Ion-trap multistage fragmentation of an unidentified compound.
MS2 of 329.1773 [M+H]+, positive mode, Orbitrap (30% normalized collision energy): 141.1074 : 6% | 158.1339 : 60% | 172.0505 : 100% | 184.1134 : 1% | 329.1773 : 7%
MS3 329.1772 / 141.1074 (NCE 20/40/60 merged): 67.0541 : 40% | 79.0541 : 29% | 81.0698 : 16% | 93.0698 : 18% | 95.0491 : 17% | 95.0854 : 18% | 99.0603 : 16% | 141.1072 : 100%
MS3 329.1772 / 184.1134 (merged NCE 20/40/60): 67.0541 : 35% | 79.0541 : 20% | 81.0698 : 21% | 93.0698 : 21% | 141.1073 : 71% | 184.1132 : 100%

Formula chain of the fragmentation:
C18H22FN4O+, minus C9H8N4O gives C9H14F+
C18H22FN4O+, minus C8H7N3 gives C10H15FNO+
Q: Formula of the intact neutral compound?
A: C18H21FN4O
Q: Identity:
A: N-(cinnolin-3-yl)-3-(2-fluoroethyl)-8-azabicyclo[3.2.1]octane-8-carboxamide
Q: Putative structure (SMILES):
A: O=C(Nc1cc2ccccc2nn1)N1C2CCC1CC(CCF)C2
